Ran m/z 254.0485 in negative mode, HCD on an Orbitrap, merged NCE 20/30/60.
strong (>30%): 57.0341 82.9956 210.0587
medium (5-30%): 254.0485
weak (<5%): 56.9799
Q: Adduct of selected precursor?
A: [M-H]-
Q: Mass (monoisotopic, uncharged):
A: 255.0565
Q: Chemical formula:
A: C11H13NO4S
Q: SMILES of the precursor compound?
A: O=C(O)CC1COCCN1C(=O)c1cccs1
